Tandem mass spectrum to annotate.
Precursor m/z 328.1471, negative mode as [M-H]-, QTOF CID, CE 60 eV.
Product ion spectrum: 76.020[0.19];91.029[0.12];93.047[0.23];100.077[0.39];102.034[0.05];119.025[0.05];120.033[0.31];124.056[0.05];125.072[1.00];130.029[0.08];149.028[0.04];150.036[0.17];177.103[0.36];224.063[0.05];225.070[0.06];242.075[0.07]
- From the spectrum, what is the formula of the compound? C18H20FN3O2
- Putative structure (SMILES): Cc1ccc(F)cc1NC(=O)c1ccc(NC(=O)C(C)(C)C)nc1
